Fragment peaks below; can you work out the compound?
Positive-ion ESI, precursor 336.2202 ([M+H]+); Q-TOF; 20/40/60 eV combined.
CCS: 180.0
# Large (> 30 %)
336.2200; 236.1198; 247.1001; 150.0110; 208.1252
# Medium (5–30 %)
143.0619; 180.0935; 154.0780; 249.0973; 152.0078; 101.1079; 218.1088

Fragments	247.1001 C12H12FN4O+, 236.1198 C12H15FN3O+, 208.1252 C11H15FN3+
Formula	C17H26FN5O
Groups	amide, tertiary amine, piperidine, piperazine, pyrimidine, aryl fluoride
Smiles	C1CCC(C(=O)N2CCN(C)CC2)CN1c1ncnc(CC)c1F
Name	4-ethyl-5-fluoro-6-[3-(4-methylpiperazine-1-carbonyl)piperidin-1-yl]pyrimidine
